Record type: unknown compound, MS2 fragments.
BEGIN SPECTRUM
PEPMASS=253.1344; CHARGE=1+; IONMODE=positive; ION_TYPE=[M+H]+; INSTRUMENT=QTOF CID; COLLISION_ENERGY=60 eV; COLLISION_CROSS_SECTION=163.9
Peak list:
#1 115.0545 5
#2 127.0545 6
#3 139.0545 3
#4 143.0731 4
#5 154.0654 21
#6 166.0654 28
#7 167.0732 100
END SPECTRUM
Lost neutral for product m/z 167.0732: C4H8NO. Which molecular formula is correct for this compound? C16H16N2O. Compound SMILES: O=C(NC1CC1)C1CC1c1ccnc2ccccc12.
